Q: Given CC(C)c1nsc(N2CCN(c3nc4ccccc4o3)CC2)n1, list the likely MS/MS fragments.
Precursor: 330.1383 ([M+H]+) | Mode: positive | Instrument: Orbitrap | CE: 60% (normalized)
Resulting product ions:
ProductMz  Abund  assignment
161.0709  100  C9H9N2O+
127.0323  34  C5H7N2S+
170.0747  28  C7H12N3S+
134.0599  27
101.0167  26
100.0214  16
187.0866  15  C11H11N2O+
102.0371  15
229.1085  14
135.0552  14  C7H7N2O+
74.0058  13
70.0650  10  C4H8N+
